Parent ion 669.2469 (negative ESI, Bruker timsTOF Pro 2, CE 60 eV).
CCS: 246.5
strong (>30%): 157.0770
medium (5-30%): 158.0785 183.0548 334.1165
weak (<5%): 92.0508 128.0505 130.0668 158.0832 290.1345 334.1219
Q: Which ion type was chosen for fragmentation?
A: [2M-H]-
Q: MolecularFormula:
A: C19H17N3O3
Q: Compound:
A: 4-{[2-(1-phenyl-1H-pyrazol-4-yl)acetamido]methyl}benzoic acid
Q: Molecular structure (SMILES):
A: O=C(Cc1cnn(-c2ccccc2)c1)NCc1ccc(C(=O)O)cc1
